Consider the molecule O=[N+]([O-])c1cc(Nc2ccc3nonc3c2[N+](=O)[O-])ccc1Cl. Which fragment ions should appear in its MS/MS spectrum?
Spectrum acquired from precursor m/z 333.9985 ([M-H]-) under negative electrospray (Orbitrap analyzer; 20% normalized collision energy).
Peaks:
45.9931 6 NO2-
116.0249 17 C6H2N3-
241.0046 8 C12H4ClN3O-
256.9992 9 C12H4ClN3O2-
258.0068 28 C12H5ClN3O2-
286.9970 67 C12H4ClN4O3-
288.0047 65 C12H5ClN4O3-
333.9973 100 C12H5ClN5O5-
